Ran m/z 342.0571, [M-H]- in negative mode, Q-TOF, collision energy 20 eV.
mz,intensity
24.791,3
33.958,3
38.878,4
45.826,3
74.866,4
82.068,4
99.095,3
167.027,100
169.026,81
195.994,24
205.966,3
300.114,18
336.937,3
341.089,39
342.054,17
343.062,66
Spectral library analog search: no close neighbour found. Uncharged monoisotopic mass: 343.0645. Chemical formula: C15H18ClNO4S. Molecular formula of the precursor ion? C15H17ClNO4S-. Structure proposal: C1(C(=O)NC2CCS(=O)(=O)CC2)CCOc2ccc(Cl)cc21.
